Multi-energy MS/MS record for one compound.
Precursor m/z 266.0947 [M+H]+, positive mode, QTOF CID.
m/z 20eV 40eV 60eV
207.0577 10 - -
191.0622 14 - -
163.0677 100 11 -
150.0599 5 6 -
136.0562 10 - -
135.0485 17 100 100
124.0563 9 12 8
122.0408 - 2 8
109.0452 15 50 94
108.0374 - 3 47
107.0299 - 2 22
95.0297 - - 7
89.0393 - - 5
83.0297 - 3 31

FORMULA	C12H12FN3O3
SMILES	C(C(=O)NC)n1c(Cc2ccc(F)cc2)noc1=O
